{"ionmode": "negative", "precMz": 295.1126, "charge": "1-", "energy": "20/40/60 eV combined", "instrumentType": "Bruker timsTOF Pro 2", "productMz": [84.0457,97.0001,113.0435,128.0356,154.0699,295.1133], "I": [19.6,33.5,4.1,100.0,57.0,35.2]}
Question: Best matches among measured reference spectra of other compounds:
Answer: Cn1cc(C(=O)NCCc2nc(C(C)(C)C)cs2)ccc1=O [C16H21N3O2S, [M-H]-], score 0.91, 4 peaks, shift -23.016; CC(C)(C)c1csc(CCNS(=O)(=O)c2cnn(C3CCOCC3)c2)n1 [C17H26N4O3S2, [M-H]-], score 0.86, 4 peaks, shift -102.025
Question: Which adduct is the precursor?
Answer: [M-H]-
Question: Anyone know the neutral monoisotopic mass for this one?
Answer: 296.1195
Question: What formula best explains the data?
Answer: C14H20N2O3S
Question: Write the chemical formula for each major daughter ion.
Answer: 154.0699 C8H12NS-; 128.0356 C5H6NO3-; 97.0001 C4H3NS-; 84.0457 C4H6NO-
Question: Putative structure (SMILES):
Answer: CC(C)(C)c1csc(CCNC(=O)C2CC2C(=O)O)n1
Question: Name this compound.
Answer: 2-{[2-(4-tert-butyl-1,3-thiazol-2-yl)ethyl]carbamoyl}cyclopropane-1-carboxylic acid
